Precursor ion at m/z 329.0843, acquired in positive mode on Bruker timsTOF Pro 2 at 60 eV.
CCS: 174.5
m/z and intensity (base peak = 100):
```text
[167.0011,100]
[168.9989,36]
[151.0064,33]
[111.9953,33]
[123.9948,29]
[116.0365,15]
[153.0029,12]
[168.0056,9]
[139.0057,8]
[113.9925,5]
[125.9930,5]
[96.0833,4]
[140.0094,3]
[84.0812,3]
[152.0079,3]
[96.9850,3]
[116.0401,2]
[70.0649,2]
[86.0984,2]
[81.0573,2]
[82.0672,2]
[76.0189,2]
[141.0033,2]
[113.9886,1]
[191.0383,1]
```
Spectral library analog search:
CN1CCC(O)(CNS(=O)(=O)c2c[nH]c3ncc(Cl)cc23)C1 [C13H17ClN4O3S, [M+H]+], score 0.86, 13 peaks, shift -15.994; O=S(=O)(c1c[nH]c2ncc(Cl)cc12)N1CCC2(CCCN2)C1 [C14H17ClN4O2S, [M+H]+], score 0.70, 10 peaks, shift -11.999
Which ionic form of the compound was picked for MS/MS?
[M+H]+
Elemental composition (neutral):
C13H17ClN4O2S
What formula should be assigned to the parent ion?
C13H18ClN4O2S+
Determine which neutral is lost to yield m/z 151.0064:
C6H14N2O2S
Give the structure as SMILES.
CN(C)CC1CN(S(=O)(=O)c2c[nH]c3ncc(Cl)cc23)C1
Record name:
{[1-({5-chloro-1H-pyrrolo[2,3-b]pyridin-3-yl}sulfonyl)azetidin-3-yl]methyl}dimethylamine
